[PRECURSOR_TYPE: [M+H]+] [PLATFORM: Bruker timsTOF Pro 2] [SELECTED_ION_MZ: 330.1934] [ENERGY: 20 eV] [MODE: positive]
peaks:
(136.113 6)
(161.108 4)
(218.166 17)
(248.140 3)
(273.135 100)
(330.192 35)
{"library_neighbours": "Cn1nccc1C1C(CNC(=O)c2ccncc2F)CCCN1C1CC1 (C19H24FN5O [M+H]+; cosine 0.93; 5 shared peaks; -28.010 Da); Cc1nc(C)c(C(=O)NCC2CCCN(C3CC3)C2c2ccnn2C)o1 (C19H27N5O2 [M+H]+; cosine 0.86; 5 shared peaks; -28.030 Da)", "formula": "C17H23N5O2", "fragments": "273.135 C14H17N4O2+; 218.166 C13H20N3+; 136.113 C9H14N+", "smiles": "Cn1nccc1C1C(CNC(=O)c2ccon2)CCCN1C1CC1"}
